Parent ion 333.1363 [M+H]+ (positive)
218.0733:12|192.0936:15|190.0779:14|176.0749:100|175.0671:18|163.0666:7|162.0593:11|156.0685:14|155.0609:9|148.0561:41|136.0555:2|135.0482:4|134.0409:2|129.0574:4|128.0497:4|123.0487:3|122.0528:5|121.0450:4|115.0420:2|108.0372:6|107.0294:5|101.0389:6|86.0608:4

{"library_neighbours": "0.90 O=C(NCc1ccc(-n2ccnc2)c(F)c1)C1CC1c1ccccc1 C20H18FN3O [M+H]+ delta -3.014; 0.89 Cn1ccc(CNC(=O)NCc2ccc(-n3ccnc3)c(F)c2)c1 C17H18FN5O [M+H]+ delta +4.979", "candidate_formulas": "C17H21N2O3P (+0.1 ppm), C16H17FN4O3 (+1.7 ppm), C11H21ClN8S (-2.5 ppm), C14H22FN2O4P (-3.3 ppm), C12H23ClF2N2O4 (-7.3 ppm); 66 CHNOPSFCl formulas within 10 ppm", "formula": "C16H17FN4O3", "fragments": "218.0733 C11H9FN3O+, 192.0936 C10H11FN3+, 190.0779 C10H9FN3+, 176.0749 C10H9FN2+, 175.0671 C10H8FN2+, 162.0593 C9H7FN2+, 156.0685 C10H8N2+, 148.0561 C9H7FN+", "smiles": "C(C(=O)NCc1ccc(-n2ccnc2)c(F)c1)N1CCOCC1=O", "instrument": "Bruker timsTOF Pro 2", "collision_energy": "60 eV", "ccs": "180.5"}
